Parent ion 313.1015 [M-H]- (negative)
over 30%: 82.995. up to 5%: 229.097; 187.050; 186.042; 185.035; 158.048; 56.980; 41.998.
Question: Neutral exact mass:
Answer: 314.1089
Question: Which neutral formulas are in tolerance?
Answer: C17H18N2O2S (-0.4 ppm), C17H15F5 (-2.0 ppm), C19H19ClO2 (+4.5 ppm); 25 CHNOPSFCl formulas within 5 ppm
Question: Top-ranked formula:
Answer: C17H18N2O2S
Question: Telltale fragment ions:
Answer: 41.998 = cyanate
Question: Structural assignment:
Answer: CCCN1C(=O)CCc2cc(NC(=O)c3cccs3)ccc21
Question: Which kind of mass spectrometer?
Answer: Orbitrap ID-X
Question: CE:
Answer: NCE 60
